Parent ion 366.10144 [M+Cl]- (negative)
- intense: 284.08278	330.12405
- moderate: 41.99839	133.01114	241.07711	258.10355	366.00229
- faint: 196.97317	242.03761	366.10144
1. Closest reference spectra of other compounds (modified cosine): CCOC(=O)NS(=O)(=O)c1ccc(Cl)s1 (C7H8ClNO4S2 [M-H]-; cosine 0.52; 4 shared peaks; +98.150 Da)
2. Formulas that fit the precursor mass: C20H17N3O2 (-0.1 ppm), C12H18F5N3O2 (+0.4 ppm), C11H26ClN3O4S (-3.7 ppm), C13H14FN9O (+4.5 ppm); 27 CHNOPSFCl formulas within 5 ppm
3. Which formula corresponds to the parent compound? C20H17N3O2
4. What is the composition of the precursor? C20H17ClN3O2-
5. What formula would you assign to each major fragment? 330.12405 C20H16N3O2-, 284.08278 C18H10N3O-, 258.10355 C17H12N3-, 241.07711 C17H9N2-, 41.99839 CNO-
6. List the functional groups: carbamate; benzene ring; pyridine; indole
7. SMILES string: CCOC(=O)Nc1cccc(-c2nccc3c2[nH]c2ccccc23)c1
8. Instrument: Orbitrap ID-X, MSn scans merged into one pseudo-MS2
9. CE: merged NCE 15/20/40/60
